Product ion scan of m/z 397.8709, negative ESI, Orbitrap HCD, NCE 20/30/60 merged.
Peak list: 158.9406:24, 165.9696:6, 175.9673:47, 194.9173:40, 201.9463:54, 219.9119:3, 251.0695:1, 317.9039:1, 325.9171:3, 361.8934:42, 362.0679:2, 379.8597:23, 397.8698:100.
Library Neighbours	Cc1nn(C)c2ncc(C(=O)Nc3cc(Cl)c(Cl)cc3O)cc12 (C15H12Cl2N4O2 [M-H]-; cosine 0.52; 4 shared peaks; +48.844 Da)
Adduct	[M-H]-
Formula	C13H6Cl5NO3
Class	Benzenoids > Benzene and substituted derivatives > Anilides
Smiles	O=C(Nc1cc(Cl)cc(Cl)c1O)c1c(O)c(Cl)cc(Cl)c1Cl
Name	Oxyclozanide
